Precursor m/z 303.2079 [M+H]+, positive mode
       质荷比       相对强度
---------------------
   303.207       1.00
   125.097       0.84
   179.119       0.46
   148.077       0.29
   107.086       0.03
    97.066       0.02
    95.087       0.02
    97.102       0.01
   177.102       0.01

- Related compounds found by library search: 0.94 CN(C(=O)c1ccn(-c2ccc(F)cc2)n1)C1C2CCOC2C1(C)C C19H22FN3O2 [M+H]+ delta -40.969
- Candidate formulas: C15H27FN2O3 (+0.2 ppm), C18H26N2O2 (+4.0 ppm), C8H24F2N8O2 (+5.3 ppm), C23H26 (-9.4 ppm); 13 CHNOPSFCl formulas within 10 ppm
- Formula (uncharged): C18H26N2O2
- Fragment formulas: 179.119 C10H15N2O+, 148.077 C9H10NO+, 125.097 C8H13O+, 107.086 C8H11+
- Functional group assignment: amide; tertiary amine; benzene ring
- Tentative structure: c1c(CN(C)C2C3CCOC3C2(C)C)cccc1NC(C)=O
- Instrument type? Bruker timsTOF Pro 2
- Collision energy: 20 eV
- Collision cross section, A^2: 173.4
